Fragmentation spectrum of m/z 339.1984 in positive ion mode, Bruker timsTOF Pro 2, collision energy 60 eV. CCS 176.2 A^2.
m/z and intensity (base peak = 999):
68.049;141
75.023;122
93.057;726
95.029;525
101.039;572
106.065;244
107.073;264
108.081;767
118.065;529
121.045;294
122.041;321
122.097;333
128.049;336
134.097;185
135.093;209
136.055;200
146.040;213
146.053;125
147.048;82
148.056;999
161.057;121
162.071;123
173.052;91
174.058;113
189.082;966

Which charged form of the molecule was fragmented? [M+H]+. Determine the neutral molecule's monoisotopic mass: 338.1907. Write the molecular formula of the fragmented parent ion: C20H24FN4+. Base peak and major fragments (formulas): 189.082 C11H10FN2+; 108.081 C7H10N+; 101.039 C8H5+. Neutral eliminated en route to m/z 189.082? C9H14N2. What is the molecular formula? C20H23FN4. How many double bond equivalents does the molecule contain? 11. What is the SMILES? CCc1cnccc1C(C)NCc1cn(-c2cccc(F)c2)nc1C.
